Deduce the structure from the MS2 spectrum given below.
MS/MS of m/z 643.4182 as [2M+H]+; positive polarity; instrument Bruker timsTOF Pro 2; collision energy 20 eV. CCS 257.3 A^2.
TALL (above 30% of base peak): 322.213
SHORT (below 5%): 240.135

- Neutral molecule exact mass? 321.2052
- The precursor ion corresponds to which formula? C34H55N6O6+
- Annotated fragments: 322.213 C17H28N3O3+
- m/z 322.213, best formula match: C17H28N3O3+
- Anyone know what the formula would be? C17H27N3O3
- how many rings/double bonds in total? 6
- functional_groups: amide, alcohol, imidazole
- Elucidated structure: CC1(OCC(=O)NC2CC(Cn3ccnc3)CC2O)CCCC1
